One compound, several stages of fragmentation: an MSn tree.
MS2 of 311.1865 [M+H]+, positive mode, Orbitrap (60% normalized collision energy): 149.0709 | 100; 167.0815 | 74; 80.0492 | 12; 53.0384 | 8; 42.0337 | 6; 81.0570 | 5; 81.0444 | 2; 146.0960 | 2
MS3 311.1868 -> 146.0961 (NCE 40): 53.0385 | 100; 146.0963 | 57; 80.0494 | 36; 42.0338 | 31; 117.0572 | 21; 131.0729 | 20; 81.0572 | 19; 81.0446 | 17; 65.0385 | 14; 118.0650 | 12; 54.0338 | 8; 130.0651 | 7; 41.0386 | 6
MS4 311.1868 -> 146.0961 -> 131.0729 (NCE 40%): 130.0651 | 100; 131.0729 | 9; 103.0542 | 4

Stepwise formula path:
C18H23N4O+ -(C8H11N3O)-> C10H12N+ -(CH3)-> C9H9N+
Formula: C18H22N4O
Smiles: Cn1nc(C(=O)N2CCC(c3ccccn3)CC2)cc1C1CC1
